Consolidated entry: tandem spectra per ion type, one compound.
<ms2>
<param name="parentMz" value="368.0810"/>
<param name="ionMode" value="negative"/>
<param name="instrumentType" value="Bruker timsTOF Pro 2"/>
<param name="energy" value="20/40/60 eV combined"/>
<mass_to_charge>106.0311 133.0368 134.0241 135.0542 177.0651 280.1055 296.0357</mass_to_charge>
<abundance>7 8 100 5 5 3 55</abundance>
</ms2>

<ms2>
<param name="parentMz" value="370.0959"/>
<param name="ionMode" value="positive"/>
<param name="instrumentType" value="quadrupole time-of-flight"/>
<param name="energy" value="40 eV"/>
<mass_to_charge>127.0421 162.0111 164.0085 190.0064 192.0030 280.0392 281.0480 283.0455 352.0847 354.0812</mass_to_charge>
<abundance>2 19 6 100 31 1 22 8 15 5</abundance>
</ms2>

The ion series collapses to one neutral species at 369.0883 from 368.0810 as [M-H]-, 369.0886 from 370.0959 as [M+H]+.
Formula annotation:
C19H16ClN3O3
What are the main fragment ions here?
from the [M-H]- precursor, 177.0651 C9H9N2O2-; 134.0241 C7H4NO2-; 106.0311 C6H4NO-
Q: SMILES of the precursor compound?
NC(=O)CCOc1ccc(NC(=O)c2cc(Cl)cc3cccnc23)cc1
